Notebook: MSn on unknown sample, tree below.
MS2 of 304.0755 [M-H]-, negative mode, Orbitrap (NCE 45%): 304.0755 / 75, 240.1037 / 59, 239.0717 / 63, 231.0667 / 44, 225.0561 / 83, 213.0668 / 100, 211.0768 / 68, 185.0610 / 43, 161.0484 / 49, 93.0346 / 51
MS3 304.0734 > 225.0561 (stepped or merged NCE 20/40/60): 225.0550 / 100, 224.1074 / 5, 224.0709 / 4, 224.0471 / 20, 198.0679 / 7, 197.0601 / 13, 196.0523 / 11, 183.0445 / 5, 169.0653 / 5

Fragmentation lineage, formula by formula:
C16H15ClNO3- -(C2H6ClN)-> C14H9O3-
Formula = C16H16ClNO3
Name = fenoldopam
Smiles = Oc1ccc(C2CNCCc3c2cc(O)c(O)c3Cl)cc1
